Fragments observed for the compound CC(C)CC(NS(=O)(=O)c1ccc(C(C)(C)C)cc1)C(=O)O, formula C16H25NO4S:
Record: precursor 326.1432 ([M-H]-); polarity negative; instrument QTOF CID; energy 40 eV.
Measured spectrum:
63.9624	5	O2S-
133.1027	40	C10H13-
148.1134	8
149.0974	5
197.0643	100	C10H13O2S-
212.0757	85	C10H14NO2S-
CCS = 184.2
